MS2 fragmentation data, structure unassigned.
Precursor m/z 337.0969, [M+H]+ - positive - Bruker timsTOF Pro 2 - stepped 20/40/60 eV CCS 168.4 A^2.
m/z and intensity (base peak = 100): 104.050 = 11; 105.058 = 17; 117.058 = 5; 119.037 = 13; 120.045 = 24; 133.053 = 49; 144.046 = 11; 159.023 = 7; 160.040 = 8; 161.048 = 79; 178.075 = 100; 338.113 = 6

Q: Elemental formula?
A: C14H16N4O4S
Q: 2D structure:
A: Cc1n[nH]c(C)c1S(=O)(=O)N1CC(C(N)=O)Oc2ccccc21
